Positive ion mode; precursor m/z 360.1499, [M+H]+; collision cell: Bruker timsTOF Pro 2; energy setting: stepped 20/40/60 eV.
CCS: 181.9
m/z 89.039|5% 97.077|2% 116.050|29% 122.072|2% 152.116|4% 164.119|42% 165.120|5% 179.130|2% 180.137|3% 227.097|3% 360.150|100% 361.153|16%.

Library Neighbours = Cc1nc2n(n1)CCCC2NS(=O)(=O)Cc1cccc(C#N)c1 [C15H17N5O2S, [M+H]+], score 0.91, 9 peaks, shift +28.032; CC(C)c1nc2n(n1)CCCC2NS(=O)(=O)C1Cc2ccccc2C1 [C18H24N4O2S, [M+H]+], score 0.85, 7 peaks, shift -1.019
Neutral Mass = 359.1416
Candidate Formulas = C12H24F3N5S2 (+0.3 ppm), C17H21N5O2S (+2.9 ppm), C11H24Cl2FN7O (+6.4 ppm), C10H24ClFN7O2P (+6.8 ppm); 72 CHNOPSFCl formulas within 10 ppm
Formula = C17H21N5O2S
Fragments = 164.119 C9H14N3+, 116.050 C8H6N+, 89.039 C7H5+
Smiles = CC(C)c1nc2n(n1)CCCC2NS(=O)(=O)Cc1cccc(C#N)c1
